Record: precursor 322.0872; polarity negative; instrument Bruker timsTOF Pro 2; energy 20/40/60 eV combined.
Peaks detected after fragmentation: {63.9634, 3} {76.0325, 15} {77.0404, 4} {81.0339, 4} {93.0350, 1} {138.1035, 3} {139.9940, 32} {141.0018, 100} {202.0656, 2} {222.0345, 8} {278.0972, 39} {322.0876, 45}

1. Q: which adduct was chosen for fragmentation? [M-H]-
2. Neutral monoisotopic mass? 323.0940
3. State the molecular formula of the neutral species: C14H17N3O4S
4. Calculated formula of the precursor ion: C14H16N3O4S-
5. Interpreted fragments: 278.0972 C13H16N3O2S-, 222.0345 C9H8N3O2S-, 141.0018 C6H5O2S-, 77.0404 C6H5-, 76.0325 C6H4-, 63.9634 O2S-
6. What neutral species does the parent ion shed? CO2 (carbon dioxide) to 278.0972
7. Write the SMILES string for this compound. CC(C)(C)n1cc(NS(=O)(=O)c2ccc(C(=O)O)cc2)cn1
8. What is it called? 4-[(1-tert-butyl-1H-pyrazol-4-yl)sulfamoyl]benzoic acid
